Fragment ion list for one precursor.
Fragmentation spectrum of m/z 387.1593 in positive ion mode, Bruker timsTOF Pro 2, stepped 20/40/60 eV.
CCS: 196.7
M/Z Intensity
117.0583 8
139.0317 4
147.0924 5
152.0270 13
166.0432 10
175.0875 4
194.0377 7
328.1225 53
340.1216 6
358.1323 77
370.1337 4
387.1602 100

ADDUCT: [M+H]+
FORMULA: C20H23ClN4O2
SMILES: O=C(Cn1cnc2c1CCNC21CCOCC1)N1Cc2cccc(Cl)c2C1
